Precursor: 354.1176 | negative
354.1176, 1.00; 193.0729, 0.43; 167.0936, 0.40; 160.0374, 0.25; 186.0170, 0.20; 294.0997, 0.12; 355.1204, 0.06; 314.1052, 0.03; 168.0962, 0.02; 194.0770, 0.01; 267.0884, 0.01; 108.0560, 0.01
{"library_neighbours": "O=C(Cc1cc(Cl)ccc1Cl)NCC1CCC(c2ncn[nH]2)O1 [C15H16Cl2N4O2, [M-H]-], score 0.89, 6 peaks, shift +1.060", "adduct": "[M-H]-", "neutral_mass": "355.1256", "candidate_formulas": "C15H16F3N5O2 (-2.1 ppm), C11H22ClN5O6 (-2.8 ppm), C11H21N3O10 (+6.1 ppm); 78 CHNOPSFCl formulas within 10 ppm", "formula": "C15H16F3N5O2", "smiles": "O=C(Cc1cnccc1C(F)(F)F)NCC1CCC(c2ncn[nH]2)O1", "instrument": "Bruker timsTOF Pro 2", "collision_energy": "20 eV", "ccs": "255.7"}
